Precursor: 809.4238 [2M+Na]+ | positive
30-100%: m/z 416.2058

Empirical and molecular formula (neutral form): C22H27N5O2. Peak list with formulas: 416.2058 C22H27N5NaO2+. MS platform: Bruker timsTOF Pro 2. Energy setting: 40 eV. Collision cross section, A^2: 267.4.
